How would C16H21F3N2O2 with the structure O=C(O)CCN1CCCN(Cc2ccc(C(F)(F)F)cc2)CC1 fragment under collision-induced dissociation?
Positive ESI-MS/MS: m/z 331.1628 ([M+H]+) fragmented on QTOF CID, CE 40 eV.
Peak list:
#mass	INTENSITY	Ion
70.0653	58	C4H8N+
84.0810	72	C5H10N+
88.0760	144	C4H10NO+
116.0708	173	C5H10NO2+
130.0865	426	C6H12NO2+
159.0420	1000	C8H6F3+
202.0840	205	C10H11F3N+
214.0840	55	C11H11F3N+
216.1001	232	C11H13F3N+
228.0985	71	C12H13F3N+
271.1420	148	C14H18F3N2+
331.1630	72	C16H22F3N2O2+
